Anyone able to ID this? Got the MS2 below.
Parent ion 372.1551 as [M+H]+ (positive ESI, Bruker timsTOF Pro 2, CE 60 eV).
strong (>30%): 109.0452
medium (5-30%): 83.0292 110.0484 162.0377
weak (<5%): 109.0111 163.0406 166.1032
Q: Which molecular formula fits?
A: C20H22FN3OS
Q: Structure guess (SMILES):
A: CCN(CC(=O)NCCc1nc2ccccc2s1)Cc1cccc(F)c1
